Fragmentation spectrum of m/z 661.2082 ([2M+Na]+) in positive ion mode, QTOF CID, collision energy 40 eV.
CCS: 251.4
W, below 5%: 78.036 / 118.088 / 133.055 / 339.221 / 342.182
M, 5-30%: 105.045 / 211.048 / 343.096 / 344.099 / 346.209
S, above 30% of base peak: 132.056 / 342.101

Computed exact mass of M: 319.1103. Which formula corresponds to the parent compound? C14H17N5O2S. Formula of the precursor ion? C28H34N10NaO4S2+. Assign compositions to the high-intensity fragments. 132.056 C7H6N3+; 105.045 C6H5N2+. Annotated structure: CCn1nc(C)c(S(=O)(=O)Nc2cnn3ccccc23)c1C. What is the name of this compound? 1-ethyl-3,5-dimethyl-N-{pyrazolo[1,5-a]pyridin-3-yl}-1H-pyrazole-4-sulfonamide.
